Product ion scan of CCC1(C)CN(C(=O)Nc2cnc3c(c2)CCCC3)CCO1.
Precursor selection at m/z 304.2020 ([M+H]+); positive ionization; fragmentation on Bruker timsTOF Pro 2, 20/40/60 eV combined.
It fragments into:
mass/charge norm. int.  Annotation
-----------------------------------
133.0403    6           C7H5N2O+
147.0562    10          C8H7N2O+
175.0875    100         C10H11N2O+
304.2023    35          C17H26N3O2+
CCS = 181.6
